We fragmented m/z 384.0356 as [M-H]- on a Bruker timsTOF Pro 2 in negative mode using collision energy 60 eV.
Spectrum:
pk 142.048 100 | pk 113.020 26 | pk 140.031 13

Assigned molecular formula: C16H13F2NO6S. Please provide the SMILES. CN(c1ccc(F)c(F)c1)S(=O)(=O)c1cc2c(c(C(=O)O)c1)OCCO2.
